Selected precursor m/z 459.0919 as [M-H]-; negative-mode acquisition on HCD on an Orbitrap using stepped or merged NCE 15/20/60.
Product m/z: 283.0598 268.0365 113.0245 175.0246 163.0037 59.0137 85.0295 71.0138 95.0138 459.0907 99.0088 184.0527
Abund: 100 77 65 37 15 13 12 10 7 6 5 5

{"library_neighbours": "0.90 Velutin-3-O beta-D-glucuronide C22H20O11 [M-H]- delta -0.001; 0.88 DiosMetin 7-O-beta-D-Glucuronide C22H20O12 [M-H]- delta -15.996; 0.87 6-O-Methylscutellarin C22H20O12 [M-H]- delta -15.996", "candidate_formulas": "C22H20O11 (-3.0 ppm), C12H23F3N2O11S (+3.7 ppm), C14H20F4N6O3S2 (+3.8 ppm); 198 CHNOPSFCl formulas within 5 ppm", "formula": "C22H20O11", "fragments": "283.0598 C16H11O5-; 268.0365 C15H8O5-; 113.0245 C5H5O3-", "diagnostic_ions": "175.0246 = glucuronate minus water; 113.0245 = hexuronic-acid or hexose ring fragment; 59.0137 = acetate or sugar cross-ring ion", "rdbe": "13", "np_class": "Shikimates and Phenylpropanoids / Flavonoids", "smiles": "Oc1cc(OC2OC(C(=O)O)C(O)C(O)C2O)c(OC)c2oc(-c3ccccc3)cc(=O)c12", "name": "Wogonoside", "main_genus": "Scutellaria"}
